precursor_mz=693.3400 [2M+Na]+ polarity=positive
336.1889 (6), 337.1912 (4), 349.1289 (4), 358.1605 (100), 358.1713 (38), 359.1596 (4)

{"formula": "C19H21N5O", "instrument": "Bruker timsTOF Pro 2", "collision_energy": "20 eV", "ccs": "256.3"}
